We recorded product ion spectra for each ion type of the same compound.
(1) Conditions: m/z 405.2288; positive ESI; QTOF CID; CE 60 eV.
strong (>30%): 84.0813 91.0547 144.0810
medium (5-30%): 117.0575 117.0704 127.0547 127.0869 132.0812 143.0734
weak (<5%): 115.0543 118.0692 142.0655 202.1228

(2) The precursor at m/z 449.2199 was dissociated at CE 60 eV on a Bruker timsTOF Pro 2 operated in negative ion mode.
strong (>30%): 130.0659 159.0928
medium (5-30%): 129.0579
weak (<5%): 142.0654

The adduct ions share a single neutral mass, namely 404.2215 from 405.2288 as [M+H]+, 404.2217 from 449.2199 as [M+HCOO]-.
Write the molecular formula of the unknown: C24H28N4O2. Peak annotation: from the [M+HCOO]- precursor, 159.0928 C10H11N2-, 142.0654 C10H8N-, 130.0659 C9H8N-. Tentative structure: C(Cc1cc2ccccc2[nH]1)NC(=O)NC1CCCN(C(=O)Cc2ccccc2)C1.
